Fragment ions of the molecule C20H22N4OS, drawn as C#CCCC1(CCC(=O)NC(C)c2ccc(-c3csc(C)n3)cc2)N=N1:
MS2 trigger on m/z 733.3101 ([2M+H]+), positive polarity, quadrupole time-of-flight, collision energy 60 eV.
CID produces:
      mass   height %
---------------------
   202.069        100
   128.063          9
   161.042          7
Ion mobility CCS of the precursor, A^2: 262.6
